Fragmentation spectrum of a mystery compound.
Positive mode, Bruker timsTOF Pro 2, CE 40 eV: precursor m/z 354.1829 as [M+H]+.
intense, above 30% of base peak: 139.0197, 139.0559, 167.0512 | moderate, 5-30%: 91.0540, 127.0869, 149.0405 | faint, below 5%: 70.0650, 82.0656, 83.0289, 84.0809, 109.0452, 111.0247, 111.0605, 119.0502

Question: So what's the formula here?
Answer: C17H24FN3O4
Question: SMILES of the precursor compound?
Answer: CCOc1c(F)cccc1C(=O)N1CCOC(CN(C)CC(N)=O)C1
